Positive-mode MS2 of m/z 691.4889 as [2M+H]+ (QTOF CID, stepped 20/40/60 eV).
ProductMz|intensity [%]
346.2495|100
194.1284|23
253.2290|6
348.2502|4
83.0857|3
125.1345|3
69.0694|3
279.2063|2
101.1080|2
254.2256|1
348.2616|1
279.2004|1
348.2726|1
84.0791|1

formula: C20H31N3O2
fragments: 346.2495 C20H32N3O2+; 253.2290 C15H29N2O+; 194.1284 C10H16N3O+
groups: amide, piperidine
smiles: CC(C)C1CCC(C(=O)N2CCC(NC(=O)c3ccc[nH]3)CC2)CC1
